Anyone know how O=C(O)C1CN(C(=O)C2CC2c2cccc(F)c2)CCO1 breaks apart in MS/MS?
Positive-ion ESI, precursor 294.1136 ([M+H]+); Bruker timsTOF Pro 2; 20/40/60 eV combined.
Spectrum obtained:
(109.045,21) [C7H6F+] (115.055,30) (132.067,21) [C5H10NO3+] (133.046,21) [C9H6F+] (135.061,41) [C9H8F+] (145.046,64) [C10H6F+] (163.056,100) [C10H8FO+] (294.114,12) [C15H17FNO4+]
Collision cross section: 165.2
